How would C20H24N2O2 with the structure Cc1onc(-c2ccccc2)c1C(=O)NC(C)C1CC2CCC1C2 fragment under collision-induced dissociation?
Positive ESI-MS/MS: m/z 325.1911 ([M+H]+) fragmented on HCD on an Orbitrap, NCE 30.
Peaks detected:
HIGH (> 30 %) at m/z 81.070 [C6H9+] 123.117 [C9H15+] 144.044 [C9H6NO+] 186.055 [C11H8NO2+] 203.082 [C11H11N2O2+] 325.191 [C20H25N2O2+].
MID (5–30 %) at m/z 67.054 [C5H7+] 146.084.
LOW (≤ 5 %) at m/z 204.066.
